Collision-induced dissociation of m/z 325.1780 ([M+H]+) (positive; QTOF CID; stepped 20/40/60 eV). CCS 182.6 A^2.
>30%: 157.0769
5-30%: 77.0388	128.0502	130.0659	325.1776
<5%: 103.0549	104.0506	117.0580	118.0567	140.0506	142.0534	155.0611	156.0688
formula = C17H20N6O
smiles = COC1CN(Cc2cnn(-c3ccccc3)c2)CC1c1c[nH]nn1
name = 4-[(3S,4S)-4-methoxy-1-[(1-phenyl-1H-pyrazol-4-yl)methyl]pyrrolidin-3-yl]-1H-1,2,3-triazole
